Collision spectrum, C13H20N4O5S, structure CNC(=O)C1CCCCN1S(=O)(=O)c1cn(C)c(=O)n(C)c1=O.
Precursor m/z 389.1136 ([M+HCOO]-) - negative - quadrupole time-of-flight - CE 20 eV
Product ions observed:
139.0509;13|141.0669;3|141.1027;7|148.0072;4|203.0130;100|229.0659;3|286.0866;5|288.1033;3|343.1073;52|345.1230;65
Ion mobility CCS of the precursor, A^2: 178.6
